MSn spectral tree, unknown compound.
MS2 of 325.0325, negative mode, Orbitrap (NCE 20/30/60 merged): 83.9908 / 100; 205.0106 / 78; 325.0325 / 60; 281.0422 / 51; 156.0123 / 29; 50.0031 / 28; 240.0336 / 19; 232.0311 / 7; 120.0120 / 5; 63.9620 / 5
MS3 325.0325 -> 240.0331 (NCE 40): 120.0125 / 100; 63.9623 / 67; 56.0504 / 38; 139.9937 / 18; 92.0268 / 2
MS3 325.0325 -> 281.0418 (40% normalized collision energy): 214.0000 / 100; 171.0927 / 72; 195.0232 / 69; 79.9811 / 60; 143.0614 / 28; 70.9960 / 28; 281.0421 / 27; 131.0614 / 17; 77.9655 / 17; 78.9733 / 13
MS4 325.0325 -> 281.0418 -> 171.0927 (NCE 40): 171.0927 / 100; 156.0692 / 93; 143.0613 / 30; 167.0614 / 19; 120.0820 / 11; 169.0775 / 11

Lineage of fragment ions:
C13H13N2O4S2- -(C3H3NS)-> C10H10NO4S-
C13H13N2O4S2- -(CO2)-> C12H13N2O2S2-
Ion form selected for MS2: [M-H]-
Anyone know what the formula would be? C13H14N2O4S2
2D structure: CC(C)(NS(=O)(=O)c1cccc(C(=O)O)c1)c1nccs1
